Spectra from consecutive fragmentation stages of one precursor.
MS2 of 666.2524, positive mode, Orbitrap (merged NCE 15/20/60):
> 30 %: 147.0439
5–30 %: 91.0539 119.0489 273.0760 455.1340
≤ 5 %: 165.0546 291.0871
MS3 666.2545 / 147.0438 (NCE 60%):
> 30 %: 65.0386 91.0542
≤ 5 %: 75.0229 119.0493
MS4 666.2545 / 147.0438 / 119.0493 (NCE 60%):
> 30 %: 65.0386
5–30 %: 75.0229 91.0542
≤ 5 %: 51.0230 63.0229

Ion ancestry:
C35H40NO12+, minus C26H33NO10 gives C9H7O2+, minus CO gives C8H7O+
{"adduct": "[M+NH4]+", "formula": "C35H36O12", "class": "Hydroxycinnamic acids and derivatives", "smiles": "CC1CC(OC2OC(COC(=O)C=Cc3ccc(O)cc3)C(OC(=O)C=Cc3ccc(O)cc3)C(O)C2O)Cc2cc(O)cc(O)c21", "name": "feroxin B"}
